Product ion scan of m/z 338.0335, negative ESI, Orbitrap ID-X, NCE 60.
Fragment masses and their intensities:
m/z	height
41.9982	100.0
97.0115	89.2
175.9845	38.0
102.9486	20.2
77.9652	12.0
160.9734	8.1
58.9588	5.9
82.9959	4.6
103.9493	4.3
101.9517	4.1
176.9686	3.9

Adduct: [M-H]-
Formula: C12H15F2NO4S2
Fragments: 175.9845 C5H6NO2S2-, 97.0115 C5H5S-, 41.9982 CNO-
Smiles: Cc1ccsc1S(=O)(=O)NC(=O)C(F)(F)C1CCOCC1
